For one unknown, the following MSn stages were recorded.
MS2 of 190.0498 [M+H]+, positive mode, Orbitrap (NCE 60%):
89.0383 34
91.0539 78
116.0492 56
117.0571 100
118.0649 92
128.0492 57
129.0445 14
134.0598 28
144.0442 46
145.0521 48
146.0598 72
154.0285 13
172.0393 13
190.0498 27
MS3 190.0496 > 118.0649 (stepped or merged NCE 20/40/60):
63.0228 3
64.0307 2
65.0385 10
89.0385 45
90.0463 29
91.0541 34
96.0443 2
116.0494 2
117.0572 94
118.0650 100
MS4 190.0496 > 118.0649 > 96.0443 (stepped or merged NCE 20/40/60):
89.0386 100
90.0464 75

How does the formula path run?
C10H8NO3+ -(C2O3)-> C8H8N+
1. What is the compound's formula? C10H7NO3
2. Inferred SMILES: c1(C(=O)O)ccc(O)c2ncccc12
